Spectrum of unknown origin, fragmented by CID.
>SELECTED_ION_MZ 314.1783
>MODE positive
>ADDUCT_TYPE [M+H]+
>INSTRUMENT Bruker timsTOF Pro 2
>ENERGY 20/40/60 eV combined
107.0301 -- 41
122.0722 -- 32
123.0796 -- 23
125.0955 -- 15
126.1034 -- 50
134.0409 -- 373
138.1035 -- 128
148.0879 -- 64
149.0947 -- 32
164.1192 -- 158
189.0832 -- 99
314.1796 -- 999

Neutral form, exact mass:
313.1703
Give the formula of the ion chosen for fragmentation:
C17H21FN5+
Assigned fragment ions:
189.0832 C11H10FN2+, 164.1192 C9H14N3+, 148.0879 C8H10N3+, 138.1035 C7H12N3+, 134.0409 C8H5FN+
The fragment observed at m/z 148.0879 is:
C8H10N3+
The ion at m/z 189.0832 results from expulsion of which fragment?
C6H11N3
What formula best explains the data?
C17H20FN5
Sum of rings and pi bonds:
10
Substructure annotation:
secondary amine, nitrile, benzene ring, aryl fluoride
Top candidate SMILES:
CC(C)c1nc2n(n1)CC(NCc1cc(C#N)ccc1F)CC2
Best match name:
4-fluoro-3-({[2-(propan-2-yl)-5H,6H,7H,8H-[1,2,4]triazolo[1,5-a]pyridin-6-yl]amino}methyl)benzonitrile
